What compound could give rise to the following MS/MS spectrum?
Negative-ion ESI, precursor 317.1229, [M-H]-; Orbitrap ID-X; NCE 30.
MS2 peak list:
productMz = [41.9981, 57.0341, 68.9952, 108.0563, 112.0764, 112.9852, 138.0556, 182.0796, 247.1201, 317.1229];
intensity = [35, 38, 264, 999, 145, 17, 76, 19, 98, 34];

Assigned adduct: [M-H]-. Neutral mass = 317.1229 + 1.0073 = 318.1302 Da.
There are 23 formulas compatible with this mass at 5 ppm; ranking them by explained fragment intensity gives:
C13H17F3N4O2 -0.6 ppm, 100%
C11H14N10O2 +0.2 ppm, 78%
C10H18N6O6 +4.4 ppm, 78%
C11H22N6OS2 +1.7 ppm, 74%
C16H16F2N4O +3.0 ppm, 72%
m/z 68.9952 fits CF3- from C13H17F3N4O2 but has no sub-formula in C11H14N10O2.
Chosen: C13H17F3N4O2. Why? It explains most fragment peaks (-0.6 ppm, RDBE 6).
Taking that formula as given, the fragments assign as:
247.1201 C12H15N4O2-, loss of CHF3
138.0556 C7H8NO2-, loss of C6H8F3N3
112.0764 C6H10NO-, loss of C7H6F3N3O
108.0563 C5H6N3-, loss of C8H10F3NO2
68.9952 CF3-, loss of C12H16N4O2
57.0341 C3H5O-, loss of C10H11F3N4O
41.9981 CNO-, loss of C12H16F3N3O; cyanate
Which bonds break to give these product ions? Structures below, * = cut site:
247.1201 *C1(O)CCCN(C(=O)Nc2ccnc(C)n2)CC1
138.0556 *C(=O)N1CCCC(*)(O)CC1
112.0764 *N1CCCC(*)(O)CC1
108.0563 *Nc1ccnc(C)n1
It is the C13H17F3N4O2 compound drawn as Cc1nccc(NC(=O)N2CCCC(O)(C(F)(F)F)CC2)n1.
